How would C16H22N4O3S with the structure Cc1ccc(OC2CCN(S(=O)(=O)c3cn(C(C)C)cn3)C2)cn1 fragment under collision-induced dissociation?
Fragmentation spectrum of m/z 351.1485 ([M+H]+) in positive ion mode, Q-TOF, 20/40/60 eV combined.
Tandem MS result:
strong (>30%): 110.0609 [C6H8NO+] 242.0964 [C10H16N3O2S+] 351.1496 [C16H23N4O3S+]
medium (5-30%): 130.9917 [C3H3N2O2S+] 173.0387 200.0495
weak (<5%): 82.0660 [C5H8N+] 114.9967 [C3H3N2OS+] 136.0874 141.0482 157.0435 [C6H9N2OS+] 159.0592
Ion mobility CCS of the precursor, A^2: 177.7
